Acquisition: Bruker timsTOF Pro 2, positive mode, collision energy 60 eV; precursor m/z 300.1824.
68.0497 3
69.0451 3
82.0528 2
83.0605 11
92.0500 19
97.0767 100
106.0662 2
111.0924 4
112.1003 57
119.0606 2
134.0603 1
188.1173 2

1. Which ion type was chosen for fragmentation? [M+H]+
2. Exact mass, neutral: 299.1746
3. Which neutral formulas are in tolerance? C16H21N5O (+1.7 ppm), C10H23F2N5O3 (-5.9 ppm), C15H25NO5 (+6.2 ppm), C13H25N5OS (-9.6 ppm); 17 CHNOPSFCl formulas within 10 ppm
4. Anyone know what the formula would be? C16H21N5O
5. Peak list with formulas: 112.1003 C6H12N2+, 97.0767 C5H9N2+, 92.0500 C6H6N+
6. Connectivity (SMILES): CCN1CCN(C(=O)c2ncccc2C)CC1c1ncc[nH]1
